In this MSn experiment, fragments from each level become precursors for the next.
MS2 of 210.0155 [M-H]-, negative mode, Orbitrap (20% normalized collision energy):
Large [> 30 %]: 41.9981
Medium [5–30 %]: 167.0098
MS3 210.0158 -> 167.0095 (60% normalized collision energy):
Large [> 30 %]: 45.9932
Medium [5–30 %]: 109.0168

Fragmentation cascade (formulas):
C7H4N3O5- -(CHNO)-> C6H3N2O4-
Neutral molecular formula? C7H5N3O5. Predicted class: Benzenoids > Benzene and substituted derivatives > Nitrobenzenes. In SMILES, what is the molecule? NC(=O)c1cc([N+](=O)[O-])cc([N+](=O)[O-])c1. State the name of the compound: 3,5-Dinitrobenzamide.
